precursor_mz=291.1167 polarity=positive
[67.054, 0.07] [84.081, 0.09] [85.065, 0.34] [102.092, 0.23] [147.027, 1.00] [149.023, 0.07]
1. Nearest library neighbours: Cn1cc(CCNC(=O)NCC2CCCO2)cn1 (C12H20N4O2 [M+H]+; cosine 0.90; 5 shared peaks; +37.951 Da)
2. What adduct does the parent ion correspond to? [M+H]+
3. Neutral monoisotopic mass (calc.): 290.1089
4. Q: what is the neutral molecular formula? C15H18N2O2S
5. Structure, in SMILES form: O=C(NCc1csc2ccccc12)NCC1CCCO1
6. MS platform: Bruker timsTOF Pro 2
7. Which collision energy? 40 eV
8. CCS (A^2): 164.5
